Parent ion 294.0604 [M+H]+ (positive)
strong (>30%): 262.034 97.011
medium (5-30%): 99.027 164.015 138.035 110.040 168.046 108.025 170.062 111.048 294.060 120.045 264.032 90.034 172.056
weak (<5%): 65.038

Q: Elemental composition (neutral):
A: C14H12FNO3S
Q: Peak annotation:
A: 262.034 C13H9FNO2S+; 99.027 C5H7S+; 97.011 C5H5S+
Q: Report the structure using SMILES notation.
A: COC(=O)c1ccc(F)c(NC(=O)Cc2cccs2)c1
Q: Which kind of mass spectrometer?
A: Bruker timsTOF Pro 2
Q: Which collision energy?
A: stepped 20/40/60 eV
Q: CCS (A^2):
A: 166.6
